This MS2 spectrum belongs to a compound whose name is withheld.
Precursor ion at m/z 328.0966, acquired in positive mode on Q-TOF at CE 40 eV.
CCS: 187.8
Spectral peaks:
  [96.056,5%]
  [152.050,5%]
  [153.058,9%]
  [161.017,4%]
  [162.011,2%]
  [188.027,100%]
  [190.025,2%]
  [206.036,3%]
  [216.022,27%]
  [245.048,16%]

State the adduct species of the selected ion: [M+H]+
Give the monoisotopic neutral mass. 327.0887
What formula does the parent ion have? C16H15ClN5O+
Major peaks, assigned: 245.048 C13H10ClN2O+; 216.022 C12H7ClNO+; 188.027 C11H7ClN+; 153.058 C11H7N+; 152.050 C11H6N+; 96.056 C4H6N3+
Determine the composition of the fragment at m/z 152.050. C11H6N+
Anyone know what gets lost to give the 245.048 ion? C3H5N3
Which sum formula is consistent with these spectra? C16H14ClN5O
Calculate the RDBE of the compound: 12
Which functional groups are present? amide, benzene ring, pyridine, aryl chloride
Annotation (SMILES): c1(-c2ccc(Cl)cc2)cncc(C(=O)NCc2nncn2C)c1
